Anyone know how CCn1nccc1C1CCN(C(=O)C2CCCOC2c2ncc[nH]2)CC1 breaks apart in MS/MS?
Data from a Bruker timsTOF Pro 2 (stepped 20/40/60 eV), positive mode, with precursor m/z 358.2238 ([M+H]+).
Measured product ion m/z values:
>30%	358.2244 179.0820 180.1499
5-30%	133.0763 206.1294 135.0922 111.0445 161.0714 107.0607 109.0765 178.0982 163.1237 81.0453 151.0505
<5%	84.0814 121.0764 119.0608 133.0398 151.0870 92.0498
